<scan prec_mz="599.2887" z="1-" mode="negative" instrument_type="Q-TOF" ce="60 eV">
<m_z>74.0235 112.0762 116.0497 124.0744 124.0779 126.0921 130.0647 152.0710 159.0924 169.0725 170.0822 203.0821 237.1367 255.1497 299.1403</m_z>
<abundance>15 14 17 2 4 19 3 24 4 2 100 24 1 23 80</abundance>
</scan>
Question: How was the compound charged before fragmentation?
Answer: [2M-H]-
Question: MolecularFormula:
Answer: C17H20N2O3
Question: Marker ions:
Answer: 74.0235 = glycinate
Question: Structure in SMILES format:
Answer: C1(C(=O)NC(Cc2c[nH]c3ccccc23)C(=O)O)CCCC1
